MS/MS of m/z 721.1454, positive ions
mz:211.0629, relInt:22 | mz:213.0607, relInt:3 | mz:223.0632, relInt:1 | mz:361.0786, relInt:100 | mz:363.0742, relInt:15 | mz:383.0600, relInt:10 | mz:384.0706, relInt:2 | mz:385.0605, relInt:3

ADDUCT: [2M+H]+
FORMULA: C18H17ClN2O2S
PRECURSOR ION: C36H35Cl2N4O4S2+
FRAGMENTS: 211.0629 C10H12ClN2O+
RDBE: 11
SMILES: O=C(CSc1ccccc1)Nc1cc(N2CCCC2=O)ccc1Cl
INSTRUMENT: Bruker timsTOF Pro 2
COLLISION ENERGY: 20/40/60 eV combined
CCS: 248.1
